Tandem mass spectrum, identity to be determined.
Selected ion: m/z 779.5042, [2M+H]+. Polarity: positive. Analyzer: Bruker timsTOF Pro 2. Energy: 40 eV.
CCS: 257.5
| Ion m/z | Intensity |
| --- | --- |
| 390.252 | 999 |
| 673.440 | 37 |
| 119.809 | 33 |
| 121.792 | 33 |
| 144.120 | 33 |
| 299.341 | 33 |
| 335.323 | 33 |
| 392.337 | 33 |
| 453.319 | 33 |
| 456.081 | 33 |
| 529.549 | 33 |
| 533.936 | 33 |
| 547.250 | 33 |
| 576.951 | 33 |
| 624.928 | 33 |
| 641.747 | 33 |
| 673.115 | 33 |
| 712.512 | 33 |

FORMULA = C22H32FN3O2
SMILES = CC(CC(=O)N1CCCN(C(=O)Cc2cccc(F)c2)CC1)C1CCNCC1
